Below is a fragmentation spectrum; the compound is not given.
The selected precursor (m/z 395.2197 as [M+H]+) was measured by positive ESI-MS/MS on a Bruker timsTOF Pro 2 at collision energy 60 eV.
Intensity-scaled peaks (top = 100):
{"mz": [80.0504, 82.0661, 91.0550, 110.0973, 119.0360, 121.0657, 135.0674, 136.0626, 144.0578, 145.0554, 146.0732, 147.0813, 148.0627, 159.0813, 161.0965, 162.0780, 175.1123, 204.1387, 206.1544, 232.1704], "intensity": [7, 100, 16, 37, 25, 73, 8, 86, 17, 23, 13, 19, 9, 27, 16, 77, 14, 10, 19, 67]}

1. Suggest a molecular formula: C21H26N6O2
2. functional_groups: amide, methoxy, aniline nitrogen, benzene ring, piperidine, imidazole, pyrimidine
3. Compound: 2-(6-amino-9H-purin-9-yl)-1-{4-[(3-methoxyphenyl)methyl]piperidin-1-yl}propan-1-one
4. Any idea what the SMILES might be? c1(N)ncnc2c1ncn2C(C)C(=O)N1CCC(Cc2cccc(OC)c2)CC1
